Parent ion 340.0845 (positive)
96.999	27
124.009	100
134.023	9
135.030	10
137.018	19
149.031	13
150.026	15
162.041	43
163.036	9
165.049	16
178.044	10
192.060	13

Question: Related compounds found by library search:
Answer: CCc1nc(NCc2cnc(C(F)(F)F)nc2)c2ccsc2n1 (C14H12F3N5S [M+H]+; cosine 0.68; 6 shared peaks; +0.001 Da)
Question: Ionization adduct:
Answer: [M+H]+
Question: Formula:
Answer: C14H12F3N5S
Question: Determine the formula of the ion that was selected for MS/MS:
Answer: C14H13F3N5S+
Question: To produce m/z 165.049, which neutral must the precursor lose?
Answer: C6H4F3N3
Question: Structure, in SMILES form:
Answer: CCc1nc(NCc2ncc(C(F)(F)F)cn2)c2ccsc2n1
Question: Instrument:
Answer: Bruker timsTOF Pro 2
Question: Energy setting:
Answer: 60 eV
Question: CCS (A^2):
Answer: 176.9
